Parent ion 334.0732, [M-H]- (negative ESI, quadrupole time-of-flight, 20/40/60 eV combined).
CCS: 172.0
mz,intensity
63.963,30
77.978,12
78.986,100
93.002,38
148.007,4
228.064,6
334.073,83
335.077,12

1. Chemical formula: C14H16F3NO3S
2. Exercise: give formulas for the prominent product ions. 93.002 C2H5O2S-, 78.986 CH3O2S-, 63.963 O2S-
3. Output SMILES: CS(=O)(=O)CCNC(=O)C1(c2cccc(C(F)(F)F)c2)CC1
